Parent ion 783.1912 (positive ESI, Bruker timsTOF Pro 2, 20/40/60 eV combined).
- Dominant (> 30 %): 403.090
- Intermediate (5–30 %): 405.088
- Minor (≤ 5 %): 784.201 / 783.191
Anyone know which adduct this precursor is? [2M+Na]+. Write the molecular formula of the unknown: C18H18F2N2O3S. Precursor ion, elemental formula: C36H36F4N4NaO6S2+.
